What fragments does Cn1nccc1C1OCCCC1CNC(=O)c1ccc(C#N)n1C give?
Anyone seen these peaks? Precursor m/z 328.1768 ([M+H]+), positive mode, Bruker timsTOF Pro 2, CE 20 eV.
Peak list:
167.118 999 C9H15N2O+
179.118 366 C10H15N2O+
328.177 257 C17H22N5O2+
133.040 97 C7H5N2O+
97.065 36 C6H9O+
162.067 23 C8H8N3O+
Collision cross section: 182.2
